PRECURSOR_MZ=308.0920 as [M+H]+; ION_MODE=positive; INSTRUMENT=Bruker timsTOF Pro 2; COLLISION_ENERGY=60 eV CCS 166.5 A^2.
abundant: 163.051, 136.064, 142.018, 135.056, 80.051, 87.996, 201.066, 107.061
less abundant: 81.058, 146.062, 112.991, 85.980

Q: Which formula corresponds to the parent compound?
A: C13H14ClN5O2
Q: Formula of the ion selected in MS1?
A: C13H15ClN5O2+
Q: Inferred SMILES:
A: COc1cnc(C2CCCN2c2ncncc2Cl)[nH]c1=O
